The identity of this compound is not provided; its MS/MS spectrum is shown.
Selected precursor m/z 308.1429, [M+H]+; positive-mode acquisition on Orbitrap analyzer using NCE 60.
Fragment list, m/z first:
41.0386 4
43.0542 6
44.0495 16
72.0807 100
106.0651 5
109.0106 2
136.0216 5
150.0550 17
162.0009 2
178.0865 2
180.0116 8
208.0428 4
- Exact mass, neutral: 307.1354
- Which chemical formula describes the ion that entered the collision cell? C15H22N3O2S+
- For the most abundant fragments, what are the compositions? 180.0116 C8H6NO2S+, 150.0550 C8H8NO2+, 72.0807 C4H10N+, 44.0495 C2H6N+, 43.0542 C3H7+
- Which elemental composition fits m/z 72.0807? C4H10N+
- What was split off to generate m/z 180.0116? C7H16N2
- Give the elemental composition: C15H21N3O2S
- Sum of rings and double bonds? 7
- Groups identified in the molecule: ester; tertiary amine; aniline nitrogen; benzene ring
- Resolved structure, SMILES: CCCN1CNC(=S)N(c2ccc(C(=O)OCC)cc2)C1
